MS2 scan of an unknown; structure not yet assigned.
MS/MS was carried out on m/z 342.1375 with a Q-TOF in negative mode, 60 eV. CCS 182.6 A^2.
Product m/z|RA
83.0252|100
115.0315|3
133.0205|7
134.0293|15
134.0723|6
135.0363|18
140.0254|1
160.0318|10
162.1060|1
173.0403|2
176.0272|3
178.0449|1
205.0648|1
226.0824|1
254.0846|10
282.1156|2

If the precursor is [M-H]-, then M = 342.1375 + 1.0073 = 343.1448 Da.
Accurate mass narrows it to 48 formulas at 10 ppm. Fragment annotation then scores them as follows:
C18H22N3O2P -0.5 ppm, 99%
C17H18FN5O2 +0.9 ppm, 100%
C12H21N7O3S +6.2 ppm, 99%
Record: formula C17H18FN5O2; mass accuracy +0.9 ppm; RDBE 11; chosen by fragment support.
Proposed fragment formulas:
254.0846 C13H9FN5-, loss of C4H8O2
160.0318 C8H3FN3-, loss of C9H14N2O2
135.0363 C7H4FN2-, loss of C10H13N3O2
134.0723 C7H8N3-, loss of C10H9FN2O2
134.0293 C7H3FN2-, loss of C10H14N3O2
133.0205 C7H2FN2-, loss of C10H15N3O2
83.0252 C3H3N2O-, loss of C14H14FN3O
Structural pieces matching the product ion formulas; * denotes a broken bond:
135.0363 *c1cc(F)cc2[nH]cnc12
134.0293 *c1cc(F)cc2[nH]cnc12
133.0205 *c1cc(F)cc2[nH]cnc12
83.0252 *c1noc(C)n1
The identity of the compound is Cc1nc(C2(NC(=O)c3cc(F)cc4[nH]cnc34)CCCCC2)no1, formula C17H18FN5O2.
